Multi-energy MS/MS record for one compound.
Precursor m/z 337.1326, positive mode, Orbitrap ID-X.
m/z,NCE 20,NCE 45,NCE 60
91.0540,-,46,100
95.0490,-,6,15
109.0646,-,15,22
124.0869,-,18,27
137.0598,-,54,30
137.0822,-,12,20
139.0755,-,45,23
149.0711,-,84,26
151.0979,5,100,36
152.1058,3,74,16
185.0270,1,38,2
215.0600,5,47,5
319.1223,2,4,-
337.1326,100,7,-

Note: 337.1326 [C15H21N4O3S+] is the top peak at low CE, replaced by 91.0540 [C7H7+] once the energy is high.
Adduct: [M+H]+
Fragments: 215.0600 C7H11N4O2S+, 185.0270 C8H9O3S+, 152.1058 C7H12N4+, 151.0979 C7H11N4+, 137.0822 C6H9N4+, 124.0869 C6H10N3+, 109.0646 C7H9O+, 91.0540 C7H7+
Formula: C15H20N4O3S
Smiles: COc1ccc(S(=O)(=O)NCc2nccc(N(C)C)n2)cc1C
